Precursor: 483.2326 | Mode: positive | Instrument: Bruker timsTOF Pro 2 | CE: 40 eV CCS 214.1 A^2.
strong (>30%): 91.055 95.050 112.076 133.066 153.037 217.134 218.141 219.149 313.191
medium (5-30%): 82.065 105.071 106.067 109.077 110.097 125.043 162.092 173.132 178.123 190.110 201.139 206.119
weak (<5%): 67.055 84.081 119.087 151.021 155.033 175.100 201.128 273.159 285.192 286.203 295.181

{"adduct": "[M+H]+", "diagnostic_ions": "91.055 = benzyl/tropylium", "formula": "C27H34N2O4S", "rdbe": "12", "smiles": "c1ccccc1CNC(=O)C1CCN(C(=O)C2(S(=O)(=O)c3cc(C)ccc3C)CCCC2)CC1"}
